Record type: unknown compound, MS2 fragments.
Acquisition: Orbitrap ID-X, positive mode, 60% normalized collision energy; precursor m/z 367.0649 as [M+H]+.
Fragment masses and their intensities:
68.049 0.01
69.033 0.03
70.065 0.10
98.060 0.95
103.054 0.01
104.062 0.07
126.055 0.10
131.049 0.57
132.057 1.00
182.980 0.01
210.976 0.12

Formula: C16H19BrN2O3
Smiles: CN(C(=O)CN1CCCC1=O)C1CCOc2ccc(Br)cc21
